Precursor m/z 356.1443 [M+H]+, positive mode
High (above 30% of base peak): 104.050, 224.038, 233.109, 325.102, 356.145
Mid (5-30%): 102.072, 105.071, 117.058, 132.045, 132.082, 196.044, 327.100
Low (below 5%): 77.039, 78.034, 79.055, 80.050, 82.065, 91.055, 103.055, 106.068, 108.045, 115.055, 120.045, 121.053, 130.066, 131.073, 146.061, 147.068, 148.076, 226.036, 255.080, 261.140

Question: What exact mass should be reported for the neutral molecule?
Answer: 355.1366
Question: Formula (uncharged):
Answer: C16H22FN3O3S
Question: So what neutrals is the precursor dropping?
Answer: CH5N (methylamine) to 325.102
Question: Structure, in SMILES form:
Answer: C(NC)C1CC(F)CN1C(=O)c1cccc(N2CCCS2(=O)=O)c1
Question: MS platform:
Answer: Bruker timsTOF Pro 2
Question: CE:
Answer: stepped 20/40/60 eV
Question: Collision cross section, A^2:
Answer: 183.1
